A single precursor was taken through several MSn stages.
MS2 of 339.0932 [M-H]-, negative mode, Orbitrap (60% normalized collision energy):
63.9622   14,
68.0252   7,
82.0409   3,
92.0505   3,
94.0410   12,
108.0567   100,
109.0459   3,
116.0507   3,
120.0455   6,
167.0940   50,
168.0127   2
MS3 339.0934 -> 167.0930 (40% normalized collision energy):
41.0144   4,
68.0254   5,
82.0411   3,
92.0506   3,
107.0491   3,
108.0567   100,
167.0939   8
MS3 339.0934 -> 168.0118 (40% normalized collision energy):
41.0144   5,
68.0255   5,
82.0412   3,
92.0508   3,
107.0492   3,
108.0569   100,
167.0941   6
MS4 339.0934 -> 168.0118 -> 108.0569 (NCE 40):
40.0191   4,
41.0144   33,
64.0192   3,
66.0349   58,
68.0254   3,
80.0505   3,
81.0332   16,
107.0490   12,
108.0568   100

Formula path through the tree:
C14H16FN4O3S- -(C7H5FO2S)-> C7H11N4O-
C14H16FN4O3S- -(C7H10FN3O)-> C7H6NO2S-
Anyone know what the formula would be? C14H17FN4O3S. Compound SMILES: O=S(=O)(Cc1ccccc1F)NCC1CCC(c2ncn[nH]2)O1.
